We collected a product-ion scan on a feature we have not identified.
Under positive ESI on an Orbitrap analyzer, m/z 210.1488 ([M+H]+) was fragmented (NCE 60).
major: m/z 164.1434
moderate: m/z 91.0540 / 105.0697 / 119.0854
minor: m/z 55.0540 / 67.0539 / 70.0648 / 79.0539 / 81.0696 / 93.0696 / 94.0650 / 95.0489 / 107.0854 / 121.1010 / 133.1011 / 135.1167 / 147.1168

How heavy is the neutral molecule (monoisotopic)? 209.1416. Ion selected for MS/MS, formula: C12H20NO2+. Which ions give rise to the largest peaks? 164.1434 C11H18N+, 147.1168 C11H15+, 119.0854 C9H11+, 93.0696 C7H9+, 79.0539 C6H7+. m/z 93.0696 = C7H9+. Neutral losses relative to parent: CH2O2 (formic acid (or H2O + CO)) to 164.1434. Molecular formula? C12H19NO2. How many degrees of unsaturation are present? 4. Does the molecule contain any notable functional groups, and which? carboxylic acid, primary amine. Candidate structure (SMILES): NC(C(=O)O)C12CC3CC(CC(C3)C1)C2.
